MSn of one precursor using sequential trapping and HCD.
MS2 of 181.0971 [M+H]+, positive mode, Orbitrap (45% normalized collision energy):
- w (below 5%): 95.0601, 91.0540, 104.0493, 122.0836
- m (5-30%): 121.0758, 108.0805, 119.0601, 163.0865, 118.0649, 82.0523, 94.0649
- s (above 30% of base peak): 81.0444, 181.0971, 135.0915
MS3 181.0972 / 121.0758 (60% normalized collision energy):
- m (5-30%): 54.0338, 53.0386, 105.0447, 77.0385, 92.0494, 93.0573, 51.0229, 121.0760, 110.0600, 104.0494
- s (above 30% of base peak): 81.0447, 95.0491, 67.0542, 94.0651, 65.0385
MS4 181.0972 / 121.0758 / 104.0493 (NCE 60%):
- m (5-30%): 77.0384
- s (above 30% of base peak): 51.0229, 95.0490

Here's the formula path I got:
C9H13N2O2+, minus C2H4O2 gives C7H9N2+, minus H3N gives C7H6N+
Provide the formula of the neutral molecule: C9H12N2O2. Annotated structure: O=C(O)CC1CCn2cncc2C1.
